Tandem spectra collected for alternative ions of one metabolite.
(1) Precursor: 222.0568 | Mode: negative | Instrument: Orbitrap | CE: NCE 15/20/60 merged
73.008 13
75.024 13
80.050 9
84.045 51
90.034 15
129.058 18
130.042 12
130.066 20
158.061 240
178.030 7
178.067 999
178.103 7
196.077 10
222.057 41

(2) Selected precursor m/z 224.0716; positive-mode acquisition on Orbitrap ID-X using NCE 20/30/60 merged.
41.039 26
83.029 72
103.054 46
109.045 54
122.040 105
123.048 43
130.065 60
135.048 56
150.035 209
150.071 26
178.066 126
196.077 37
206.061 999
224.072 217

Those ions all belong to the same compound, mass 223.0641 from 222.0568 as [M-H]-; 223.0643 from 224.0716 as [M+H]+.
{"formula": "C11H10FNO3", "fragments": "from the [M+H]+ precursor, 206.061 C11H9FNO2+, 178.066 C10H9FNO+, 150.035 C8H5FNO+, 130.065 C9H8N+, 122.040 C7H5FN+", "smiles": "O=C(O)c1cc(N2CCCC2=O)ccc1F", "name": "2-fluoro-5-(2-oxopyrrolidin-1-yl)benzoic acid"}
